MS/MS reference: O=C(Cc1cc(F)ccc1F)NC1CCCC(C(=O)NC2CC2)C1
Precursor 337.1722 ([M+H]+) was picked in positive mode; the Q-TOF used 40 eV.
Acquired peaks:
<peaks>
126.092 1000 "C7H12NO+",
127.036 98 "C7H5F2+",
100.076 92 "C5H10NO+",
81.070 53 "C6H9+",
83.086 40 "C6H11+",
105.070 22
</peaks>
